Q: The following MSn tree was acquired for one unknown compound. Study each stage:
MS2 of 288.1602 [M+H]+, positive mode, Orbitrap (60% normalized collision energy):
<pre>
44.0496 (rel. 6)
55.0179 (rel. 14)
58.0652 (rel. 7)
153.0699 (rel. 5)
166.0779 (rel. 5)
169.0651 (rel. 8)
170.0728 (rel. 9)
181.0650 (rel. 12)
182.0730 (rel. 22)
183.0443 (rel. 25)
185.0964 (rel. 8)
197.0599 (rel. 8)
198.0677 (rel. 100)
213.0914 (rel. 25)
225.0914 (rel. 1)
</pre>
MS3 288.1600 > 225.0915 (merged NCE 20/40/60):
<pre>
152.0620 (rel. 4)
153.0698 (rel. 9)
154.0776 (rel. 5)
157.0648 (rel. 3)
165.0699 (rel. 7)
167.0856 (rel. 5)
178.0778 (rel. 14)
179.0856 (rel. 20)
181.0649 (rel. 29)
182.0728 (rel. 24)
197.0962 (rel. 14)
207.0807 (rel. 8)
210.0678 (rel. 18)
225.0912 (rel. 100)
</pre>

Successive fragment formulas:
C17H22NO3+ -(C2H9NO)-> C15H13O2+
Question: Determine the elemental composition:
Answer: C17H21NO3
Question: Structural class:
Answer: Amaryllidaceae alkaloids / Galanthamine-type amaryllidaceae alkaloids
Question: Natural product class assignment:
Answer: Alkaloids > Tyrosine alkaloids > Amarylidaceae alkaloids
Question: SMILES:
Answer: O1c2c(OC)ccc3c2C2(C=CC(O)CC12)CCN(C)C3
Question: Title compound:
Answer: galanthamine
Question: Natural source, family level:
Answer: Amaryllidaceae
